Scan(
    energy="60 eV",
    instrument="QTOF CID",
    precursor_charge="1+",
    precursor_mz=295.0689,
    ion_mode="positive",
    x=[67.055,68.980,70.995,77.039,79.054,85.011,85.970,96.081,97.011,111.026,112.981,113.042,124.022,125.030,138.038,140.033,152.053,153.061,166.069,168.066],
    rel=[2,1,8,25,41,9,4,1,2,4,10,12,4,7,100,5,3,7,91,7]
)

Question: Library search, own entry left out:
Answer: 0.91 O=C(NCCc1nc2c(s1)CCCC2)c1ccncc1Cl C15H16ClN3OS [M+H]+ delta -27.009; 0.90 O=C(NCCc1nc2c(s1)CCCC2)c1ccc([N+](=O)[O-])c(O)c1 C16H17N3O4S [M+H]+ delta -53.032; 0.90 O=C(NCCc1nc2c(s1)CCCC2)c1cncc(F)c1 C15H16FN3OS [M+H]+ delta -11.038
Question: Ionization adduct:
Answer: [M+H]+
Question: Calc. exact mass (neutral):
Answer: 294.0609
Question: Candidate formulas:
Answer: C12H6N8O2 (+0.9 ppm), C12H14N4OS2 (+2.5 ppm), C8H11F5N2O4 (-7.7 ppm), C20H7FN2 (+7.8 ppm); 61 CHNOPSFCl formulas within 10 ppm
Question: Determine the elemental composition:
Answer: C12H14N4OS2
Question: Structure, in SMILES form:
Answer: O=C(NCCc1nc2c(s1)CCCC2)c1cnsn1
